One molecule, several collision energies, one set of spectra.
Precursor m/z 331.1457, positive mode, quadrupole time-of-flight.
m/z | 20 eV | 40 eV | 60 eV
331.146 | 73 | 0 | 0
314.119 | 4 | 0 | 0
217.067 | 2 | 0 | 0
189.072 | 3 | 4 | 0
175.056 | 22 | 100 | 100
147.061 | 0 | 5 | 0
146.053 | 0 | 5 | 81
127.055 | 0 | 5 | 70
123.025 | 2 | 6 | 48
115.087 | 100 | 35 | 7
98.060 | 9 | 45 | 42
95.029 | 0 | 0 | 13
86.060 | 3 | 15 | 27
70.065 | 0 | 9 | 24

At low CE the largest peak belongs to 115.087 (C5H11N2O+); by high CE, 175.056 (C11H8FO+) is largest.
1. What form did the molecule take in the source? [M+H]+
2. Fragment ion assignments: 175.056 C11H8FO+; 146.053 C10H7F+; 127.055 C10H7+; 115.087 C5H11N2O+; 98.060 C5H8NO+; 95.029 C6H4F+; 86.060 C4H8NO+; 70.065 C4H8N+
3. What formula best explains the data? C18H19FN2O3
4. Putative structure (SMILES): NC(=O)C1CCN(C(=O)CCc2ccc(-c3ccccc3F)o2)C1
